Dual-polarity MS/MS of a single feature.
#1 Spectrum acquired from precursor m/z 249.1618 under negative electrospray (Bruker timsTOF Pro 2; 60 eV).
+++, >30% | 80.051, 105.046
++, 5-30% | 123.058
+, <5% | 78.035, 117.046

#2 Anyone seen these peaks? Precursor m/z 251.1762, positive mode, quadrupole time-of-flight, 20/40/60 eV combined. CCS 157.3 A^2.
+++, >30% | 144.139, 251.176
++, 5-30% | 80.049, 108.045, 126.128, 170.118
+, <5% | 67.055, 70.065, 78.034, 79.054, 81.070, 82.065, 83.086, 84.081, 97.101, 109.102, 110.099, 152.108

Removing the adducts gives 250.1691 from 249.1618 as [M-H]-, 250.1689 from 251.1762 as [M+H]+.
Q: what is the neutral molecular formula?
C14H22N2O2
Write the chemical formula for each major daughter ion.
from the [M+H]+ precursor, 170.118 C9H16NO2+, 144.139 C8H18NO+, 126.128 C8H16N+, 108.045 C6H6NO+, 80.049 C5H6N+
Structure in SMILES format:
Cc1cc[nH]c1C(=O)N1CCC(CO)(C(C)C)C1
